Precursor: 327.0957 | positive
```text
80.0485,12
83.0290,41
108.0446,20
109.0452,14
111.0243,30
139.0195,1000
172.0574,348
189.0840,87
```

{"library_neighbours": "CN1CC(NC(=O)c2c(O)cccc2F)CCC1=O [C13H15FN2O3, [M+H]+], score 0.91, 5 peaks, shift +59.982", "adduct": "[M+H]+", "neutral_mass": "326.0878", "formula": "C15H13F3N2O3", "name": "N-{[6-(2,2-difluoroethoxy)pyridin-2-yl]methyl}-2-fluoro-4-hydroxybenzamide", "smiles": "O=C(NCc1cccc(OCC(F)F)n1)c1ccc(O)cc1F", "instrument": "Bruker timsTOF Pro 2", "collision_energy": "40 eV", "ccs": "170.0"}
